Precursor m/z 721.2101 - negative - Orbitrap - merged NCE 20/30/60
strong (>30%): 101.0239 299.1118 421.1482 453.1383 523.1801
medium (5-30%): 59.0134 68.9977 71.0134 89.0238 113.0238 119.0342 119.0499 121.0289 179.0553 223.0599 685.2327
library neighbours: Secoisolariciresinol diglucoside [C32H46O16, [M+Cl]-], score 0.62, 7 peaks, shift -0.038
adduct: [M+Cl]-
formula: C31H42O17
fragments: 685.2327 C31H41O17-; 299.1118 C14H19O7-; 101.0239 C4H5O3-
class: Saccharolipids
smiles: CC=C1C(OC2OC(CO)C(O)C(O)C2O)OC=C(C(=O)OC)C1CC(=O)OCC1OC(OCCc2ccc(O)cc2)C(O)C(O)C1O
name: Nuezhenide
main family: Oleaceae
